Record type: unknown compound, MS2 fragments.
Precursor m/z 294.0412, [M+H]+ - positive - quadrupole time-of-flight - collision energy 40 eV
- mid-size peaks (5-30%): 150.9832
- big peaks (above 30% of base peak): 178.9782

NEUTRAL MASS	293.0333
PRECURSOR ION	C11H11F3NO3S+
FRAGMENTS	178.9782 C6H2F3OS+; 150.9832 C5H2F3S+
FORMULA	C11H10F3NO3S
RDBE	6
GROUPS	carboxylic acid, amide, thiophene, trifluoromethyl
SMILES	c1(C(F)(F)F)cscc1C(=O)NCC1(C(=O)O)CC1
